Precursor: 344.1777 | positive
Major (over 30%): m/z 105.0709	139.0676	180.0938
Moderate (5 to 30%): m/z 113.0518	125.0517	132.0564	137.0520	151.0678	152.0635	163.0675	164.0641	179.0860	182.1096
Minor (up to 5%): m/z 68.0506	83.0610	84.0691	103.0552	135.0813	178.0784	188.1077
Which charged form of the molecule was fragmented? [M+H]+
Which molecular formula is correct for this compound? C19H22FN3O2
Fragment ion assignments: 180.0938 C9H11FN3+, 163.0675 C9H8FN2+, 139.0676 C7H8FN2+, 137.0520 C7H6FN2+, 113.0518 C5H6FN2+
Any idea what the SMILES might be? COCc1cccc(CC(=O)N2CCN(c3ncccc3F)CC2)c1
MS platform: Bruker timsTOF Pro 2
Which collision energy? 40 eV
Collision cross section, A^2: 169.1
